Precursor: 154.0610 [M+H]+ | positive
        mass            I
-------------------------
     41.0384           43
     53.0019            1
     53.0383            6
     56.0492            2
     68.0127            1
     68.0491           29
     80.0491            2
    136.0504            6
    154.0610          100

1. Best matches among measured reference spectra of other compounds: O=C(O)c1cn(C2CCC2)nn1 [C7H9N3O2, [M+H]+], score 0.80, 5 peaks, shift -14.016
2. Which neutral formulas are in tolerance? C6H7N3O2 (-0.7 ppm)
3. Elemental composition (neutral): C6H7N3O2
4. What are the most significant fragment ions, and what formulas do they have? 136.0504 C6H6N3O+; 41.0384 C3H5+
5. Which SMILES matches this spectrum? C=CCn1cc(C(=O)O)nn1
6. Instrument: Orbitrap ID-X
7. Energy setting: stepped or merged NCE 20/30/60
